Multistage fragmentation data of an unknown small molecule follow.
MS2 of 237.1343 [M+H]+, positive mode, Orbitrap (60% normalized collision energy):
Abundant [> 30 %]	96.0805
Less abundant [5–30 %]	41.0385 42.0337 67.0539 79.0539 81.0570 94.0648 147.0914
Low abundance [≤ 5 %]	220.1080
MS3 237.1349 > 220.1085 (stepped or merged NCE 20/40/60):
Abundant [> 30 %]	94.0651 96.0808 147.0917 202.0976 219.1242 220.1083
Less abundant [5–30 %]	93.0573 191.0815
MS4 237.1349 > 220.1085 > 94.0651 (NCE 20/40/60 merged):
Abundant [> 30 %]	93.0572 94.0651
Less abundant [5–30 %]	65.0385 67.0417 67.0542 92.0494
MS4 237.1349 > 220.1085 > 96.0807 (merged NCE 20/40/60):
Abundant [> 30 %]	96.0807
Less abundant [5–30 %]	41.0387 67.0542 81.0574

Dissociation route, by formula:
C11H17N4O2+ -(H3N)-> C11H14N3O2+ -(C5H6N2O2)-> C6H8N+
C11H17N4O2+ -(H3N)-> C11H14N3O2+ -(C5H4N2O2)-> C6H10N+
Question: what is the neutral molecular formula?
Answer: C11H16N4O2
Question: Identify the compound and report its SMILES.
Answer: NC(=O)c1cc2n(n1)CC1(CCNCC1)OC2
